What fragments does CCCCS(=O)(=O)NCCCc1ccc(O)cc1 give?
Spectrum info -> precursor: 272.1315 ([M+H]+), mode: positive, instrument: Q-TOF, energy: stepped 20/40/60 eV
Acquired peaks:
152.1075, 7 C9H14NO+; 135.0812, 25 C9H11O+; 134.0729, 2 C9H10O+; 133.0652, 3 C9H9O+; 107.0497, 100 C7H7O+; 79.0548, 3 C6H7+; 77.0391, 11 C6H5+
